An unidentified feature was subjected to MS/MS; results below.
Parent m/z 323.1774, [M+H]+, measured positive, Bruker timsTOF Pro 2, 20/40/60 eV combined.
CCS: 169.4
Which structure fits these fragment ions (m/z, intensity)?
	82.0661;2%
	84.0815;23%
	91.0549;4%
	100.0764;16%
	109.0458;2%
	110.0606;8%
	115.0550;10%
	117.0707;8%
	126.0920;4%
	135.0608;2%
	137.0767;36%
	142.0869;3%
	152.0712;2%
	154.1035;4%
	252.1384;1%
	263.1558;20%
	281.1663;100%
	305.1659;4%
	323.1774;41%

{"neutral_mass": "322.1693", "precursor_ion": "C17H24FN2O3+", "fragments": "281.1663 C15H22FN2O2+, 263.1558 C15H20FN2O+, 154.1035 C9H13FN+, 137.0767 C9H10F+, 126.0920 C7H12NO+, 110.0606 C6H8NO+, 100.0764 C5H10NO+, 84.0815 C5H10N+", "neutral_losses": "C2H2O (ketene) to 281.1663", "diagnostic_ions": "109.0458 = fluorobenzyl; 84.0815 = tetrahydropyridinium (piperidine type)", "formula": "C17H23FN2O3", "rdbe": "7", "groups": "amide, alcohol, benzene ring, piperidine, aryl fluoride", "smiles": "c1cc(CCNC(=O)C2(O)CCCN(C(C)=O)C2)c(C)cc1F"}
